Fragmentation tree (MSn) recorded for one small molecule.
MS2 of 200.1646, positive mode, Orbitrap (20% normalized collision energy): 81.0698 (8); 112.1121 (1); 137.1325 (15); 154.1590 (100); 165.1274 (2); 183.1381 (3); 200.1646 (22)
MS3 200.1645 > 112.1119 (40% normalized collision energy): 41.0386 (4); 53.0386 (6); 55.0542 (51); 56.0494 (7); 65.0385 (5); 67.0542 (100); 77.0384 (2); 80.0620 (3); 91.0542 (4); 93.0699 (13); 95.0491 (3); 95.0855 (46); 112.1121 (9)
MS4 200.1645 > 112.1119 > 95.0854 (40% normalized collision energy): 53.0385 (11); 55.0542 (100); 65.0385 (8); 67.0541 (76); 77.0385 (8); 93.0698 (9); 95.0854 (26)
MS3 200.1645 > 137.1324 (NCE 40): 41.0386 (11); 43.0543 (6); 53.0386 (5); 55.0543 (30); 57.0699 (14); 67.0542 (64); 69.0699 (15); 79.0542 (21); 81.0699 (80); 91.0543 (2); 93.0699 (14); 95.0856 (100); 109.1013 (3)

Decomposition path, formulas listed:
C11H22NO2+ -(C4H8O2)-> C7H14N+ -(H3N)-> C7H11+
C11H22NO2+ -(CH5NO2)-> C10H17+
Question: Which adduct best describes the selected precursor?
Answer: [M+H]+
Question: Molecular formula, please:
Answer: C11H21NO2
Question: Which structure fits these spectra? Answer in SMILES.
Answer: C(=O)(O)C1(N)CC(C)CCC1C(C)C
Question: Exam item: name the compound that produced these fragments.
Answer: 1-amino-5-methyl-2-(propan-2-yl)cyclohexane-1-carboxylic acid
